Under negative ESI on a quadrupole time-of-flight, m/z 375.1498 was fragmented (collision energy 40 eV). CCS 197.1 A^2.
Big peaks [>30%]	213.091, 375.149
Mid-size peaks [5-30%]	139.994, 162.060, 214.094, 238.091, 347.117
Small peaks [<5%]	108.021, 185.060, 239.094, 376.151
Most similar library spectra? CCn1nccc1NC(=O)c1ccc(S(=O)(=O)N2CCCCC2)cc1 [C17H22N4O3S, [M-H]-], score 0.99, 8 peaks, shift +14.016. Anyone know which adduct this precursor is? [M-H]-. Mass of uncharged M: 376.1569. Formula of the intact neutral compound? C18H24N4O3S. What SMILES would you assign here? CCn1nccc1NC(=O)c1ccc(S(=O)(=O)N2CCCCCC2)cc1.
